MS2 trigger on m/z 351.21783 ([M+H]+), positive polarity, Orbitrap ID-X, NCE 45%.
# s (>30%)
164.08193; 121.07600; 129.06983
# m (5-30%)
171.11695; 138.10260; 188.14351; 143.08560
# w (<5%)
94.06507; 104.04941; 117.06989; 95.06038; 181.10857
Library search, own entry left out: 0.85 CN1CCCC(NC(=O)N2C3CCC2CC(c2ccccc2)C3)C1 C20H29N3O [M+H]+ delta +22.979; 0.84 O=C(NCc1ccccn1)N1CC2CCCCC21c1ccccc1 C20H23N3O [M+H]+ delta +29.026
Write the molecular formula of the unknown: C21H26N4O
Main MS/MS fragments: 188.14351 C13H18N+; 171.11695 C13H15+; 164.08193 C8H10N3O+; 143.08560 C11H11+; 138.10260 C7H12N3+; 129.06983 C10H9+; 121.07600 C7H9N2+; 94.06507 C6H8N+
Resolved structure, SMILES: O=C(NC1CCc2nc[nH]c2C1)NC1C2CCC1Cc1ccccc1C2
Substance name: 1-(4,5,6,7-tetrahydro-1H-1,3-benzodiazol-5-yl)-3-{tricyclo[8.2.1.0,3,8]trideca-3,5,7-trien-13-yl}urea
